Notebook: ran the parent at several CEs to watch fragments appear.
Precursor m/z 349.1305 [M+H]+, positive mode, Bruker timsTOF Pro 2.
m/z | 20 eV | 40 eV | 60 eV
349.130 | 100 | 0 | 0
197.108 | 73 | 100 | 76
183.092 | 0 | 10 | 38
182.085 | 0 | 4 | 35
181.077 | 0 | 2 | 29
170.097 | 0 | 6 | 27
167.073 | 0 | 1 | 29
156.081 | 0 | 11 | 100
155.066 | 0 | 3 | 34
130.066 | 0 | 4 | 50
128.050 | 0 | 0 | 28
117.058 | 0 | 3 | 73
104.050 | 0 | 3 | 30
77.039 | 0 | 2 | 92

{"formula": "C19H16N4O3", "name": "5-(furan-2-yl)-3-({1-phenyl-1H,4H,5H,6H-cyclopenta[c]pyrazol-3-yl}methyl)-2,3-dihydro-1,3,4-oxadiazol-2-one", "smiles": "O=c1oc(-c2ccco2)nn1Cc1nn(-c2ccccc2)c2c1CCC2"}
